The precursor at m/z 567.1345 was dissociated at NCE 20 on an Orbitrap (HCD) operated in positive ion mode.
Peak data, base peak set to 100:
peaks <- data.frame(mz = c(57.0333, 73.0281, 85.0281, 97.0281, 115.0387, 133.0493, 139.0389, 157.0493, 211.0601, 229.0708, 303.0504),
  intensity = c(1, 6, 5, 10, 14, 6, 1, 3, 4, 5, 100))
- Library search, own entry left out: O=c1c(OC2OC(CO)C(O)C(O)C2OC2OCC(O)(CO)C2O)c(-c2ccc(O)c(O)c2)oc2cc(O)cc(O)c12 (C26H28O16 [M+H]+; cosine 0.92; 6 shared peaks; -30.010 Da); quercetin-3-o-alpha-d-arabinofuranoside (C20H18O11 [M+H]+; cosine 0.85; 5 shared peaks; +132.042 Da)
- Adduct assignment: [M+H]+
- Which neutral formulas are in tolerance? C25H26O15 (+0.1 ppm), C25H24Cl2N10S (-1.9 ppm), C17H24FN8O11P (-2.5 ppm), C36H23FN2S2 (-2.6 ppm); 414 CHNOPSFCl formulas within 5 ppm
- Neutral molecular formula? C25H26O15
- Assigned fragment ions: 303.0504 C15H11O7+; 229.0708 C10H13O6+; 211.0601 C10H11O5+; 133.0493 C5H9O4+; 115.0387 C5H7O3+; 97.0281 C5H5O2+; 85.0281 C4H5O2+; 73.0281 C3H5O2+
- So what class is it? Phenylpropanoids and polyketides > Flavonoids > Flavonoid glycosides
- Which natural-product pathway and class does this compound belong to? Shikimates and Phenylpropanoids / Flavonoids / Flavonols
- What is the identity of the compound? Quercetin 3-xylosyl-(1->2)-alpha-L-arabinofuranoside
- Proposed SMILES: O=c1c(OC2OC(CO)C(O)C2OC2OCC(O)C(O)C2O)c(-c2ccc(O)c(O)c2)oc2cc(O)cc(O)c12
